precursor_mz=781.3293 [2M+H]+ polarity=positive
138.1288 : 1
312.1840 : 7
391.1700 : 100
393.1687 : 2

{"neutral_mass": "390.1613", "formula": "C20H26N2O4S", "smiles": "CN1C2CCCC1CC(NC(=O)c1oc3ccccc3c1CS(C)(=O)=O)C2", "instrument": "Bruker timsTOF Pro 2", "collision_energy": "stepped 20/40/60 eV", "ccs": "276.3"}
